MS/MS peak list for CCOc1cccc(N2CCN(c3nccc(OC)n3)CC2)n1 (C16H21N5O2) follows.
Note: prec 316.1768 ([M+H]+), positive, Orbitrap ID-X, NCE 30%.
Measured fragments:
125.071, 3 | 137.071, 22 | 152.082, 100 | 163.087, 7 | 165.102, 17 | 178.098, 6 | 191.118, 6 | 288.146, 4 | 316.177, 19
